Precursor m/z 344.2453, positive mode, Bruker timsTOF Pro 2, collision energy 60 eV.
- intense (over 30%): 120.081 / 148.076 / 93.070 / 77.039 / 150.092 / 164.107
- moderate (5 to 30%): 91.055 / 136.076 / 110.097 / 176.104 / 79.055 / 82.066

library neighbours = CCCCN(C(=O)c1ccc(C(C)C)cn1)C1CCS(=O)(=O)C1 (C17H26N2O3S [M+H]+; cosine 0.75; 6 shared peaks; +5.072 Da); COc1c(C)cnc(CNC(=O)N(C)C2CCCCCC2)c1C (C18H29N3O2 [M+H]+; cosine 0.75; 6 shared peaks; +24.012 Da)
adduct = [M+H]+
formula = C19H29N5O
groups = methoxy; tertiary amine; pyridine; piperidine
smiles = COc1c(C)cnc(CN2CCCCC2Cn2nc(C)nc2C)c1C
